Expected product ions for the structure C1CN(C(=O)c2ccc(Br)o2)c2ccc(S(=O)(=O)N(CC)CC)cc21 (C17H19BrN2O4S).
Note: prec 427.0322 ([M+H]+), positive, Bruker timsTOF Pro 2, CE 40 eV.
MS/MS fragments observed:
intense, over 30% | 172.9238, 289.9817
moderate, 5 to 30% | 305.9776
faint, up to 5% | 288.9735
CCS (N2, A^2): 192.8
